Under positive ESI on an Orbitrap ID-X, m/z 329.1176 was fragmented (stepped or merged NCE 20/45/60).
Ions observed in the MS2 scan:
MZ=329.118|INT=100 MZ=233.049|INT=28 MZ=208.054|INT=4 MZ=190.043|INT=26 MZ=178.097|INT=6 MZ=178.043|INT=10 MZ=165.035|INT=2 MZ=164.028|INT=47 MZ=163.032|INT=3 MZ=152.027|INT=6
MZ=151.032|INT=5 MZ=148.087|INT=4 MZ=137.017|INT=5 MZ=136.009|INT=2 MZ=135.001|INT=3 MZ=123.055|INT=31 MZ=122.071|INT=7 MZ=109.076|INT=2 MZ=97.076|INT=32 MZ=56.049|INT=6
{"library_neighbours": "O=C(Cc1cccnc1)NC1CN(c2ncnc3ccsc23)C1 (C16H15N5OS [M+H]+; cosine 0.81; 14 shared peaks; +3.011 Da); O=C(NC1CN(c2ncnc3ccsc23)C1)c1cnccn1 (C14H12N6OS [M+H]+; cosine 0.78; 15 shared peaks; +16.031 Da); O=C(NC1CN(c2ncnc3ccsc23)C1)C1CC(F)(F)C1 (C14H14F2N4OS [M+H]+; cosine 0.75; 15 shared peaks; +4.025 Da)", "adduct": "[M+H]+", "neutral_mass": "328.1106", "candidate_formulas": "C15H16N6OS (-0.9 ppm), C12H14F2N6O3 (+2.4 ppm), C16H17N4O2P (+4.3 ppm); 34 CHNOPSFCl formulas within 5 ppm", "formula": "C15H16N6OS", "fragments": "233.049 C10H9N4OS+, 190.043 C9H8N3S+, 164.028 C7H6N3S+, 123.055 C6H7N2O+, 97.076 C5H9N2+", "groups": "amide; thiophene; pyrazole; pyrimidine", "smiles": "C1(NC(=O)c2cc(C)nn2C)CN(c2ncnc3ccsc23)C1"}
